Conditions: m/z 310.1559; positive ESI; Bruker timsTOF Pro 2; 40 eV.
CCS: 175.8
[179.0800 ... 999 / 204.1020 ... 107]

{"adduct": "[M+H-CH3OH]+", "formula": "C19H23N3O3", "fragments": "179.0800 C9H11N2O2+", "name": "rac-1-[(5R,7S)-5,7-dimethyl-1H,4H,5H,7H-pyrano[3,4-c]pyrazole-3-carbonyl]-3-methoxy-3-phenylazetidine", "smiles": "COC1(c2ccccc2)CN(C(=O)c2n[nH]c3c2CC(C)OC3C)C1"}
